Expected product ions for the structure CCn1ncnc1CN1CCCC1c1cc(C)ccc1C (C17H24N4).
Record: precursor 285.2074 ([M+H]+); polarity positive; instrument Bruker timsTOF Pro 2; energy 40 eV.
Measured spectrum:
- DOMINANT, > 30 %: 119.086 [C9H11+] 159.117 [C12H15+]
- INTERMEDIATE, 5–30 %: 70.041 [C2H4N3+] 98.072 [C4H8N3+] 105.070 [C8H9+] 117.071 [C9H9+] 129.070 [C10H9+] 131.086 [C10H11+] 144.094 [C11H12+] 171.117 [C13H15+] 188.144 [C13H18N+]
- MINOR, ≤ 5 %: 91.055 [C7H7+] 143.086 [C11H11+] 156.094 [C12H12+] 157.101 [C12H13+]
